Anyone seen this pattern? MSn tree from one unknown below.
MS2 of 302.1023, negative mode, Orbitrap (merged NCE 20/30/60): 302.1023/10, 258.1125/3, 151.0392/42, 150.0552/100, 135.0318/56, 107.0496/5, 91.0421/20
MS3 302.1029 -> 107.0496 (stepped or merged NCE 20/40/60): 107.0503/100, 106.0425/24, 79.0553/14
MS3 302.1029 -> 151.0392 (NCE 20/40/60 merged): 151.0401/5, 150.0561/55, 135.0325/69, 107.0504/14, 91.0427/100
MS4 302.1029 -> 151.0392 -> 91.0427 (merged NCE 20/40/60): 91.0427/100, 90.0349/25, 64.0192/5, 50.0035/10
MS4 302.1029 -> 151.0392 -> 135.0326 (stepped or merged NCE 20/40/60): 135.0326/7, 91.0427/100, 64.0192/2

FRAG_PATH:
C16H16NO5- -(C9H9NO4)-> C7H7O-
C16H16NO5- -(C8H9NO2)-> C8H7O3-
Precursor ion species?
[M-H]-
What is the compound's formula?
C16H17NO5
Give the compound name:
6-{[4-(methoxycarbonyl)anilino]carbonyl}-3-cyclohexene-1-carboxylic acid
Please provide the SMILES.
COC(=O)c1ccc(NC(=O)C2CC=CCC2C(=O)O)cc1
